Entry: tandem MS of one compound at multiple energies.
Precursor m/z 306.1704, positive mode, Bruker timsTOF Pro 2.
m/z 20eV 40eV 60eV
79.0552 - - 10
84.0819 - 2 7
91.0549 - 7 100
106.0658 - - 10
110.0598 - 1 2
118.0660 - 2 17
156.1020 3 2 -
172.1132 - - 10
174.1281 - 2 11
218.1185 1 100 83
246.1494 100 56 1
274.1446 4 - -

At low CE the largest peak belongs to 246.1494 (C15H20NO2+); by high CE, 91.0549 (C7H7+) is largest.
ADDUCT	[M+H]+
FRAGMENTS	246.1494 C15H20NO2+, 218.1185 C13H16NO2+, 174.1281 C12H16N+, 172.1132 C12H14N+, 118.0660 C8H8N+, 106.0658 C7H8N+, 91.0549 C7H7+, 79.0552 C6H7+
FORMULA	C17H23NO4
SMILES	C1C(C(=O)OCC)CCCN1C(=O)C(OC)c1ccccc1
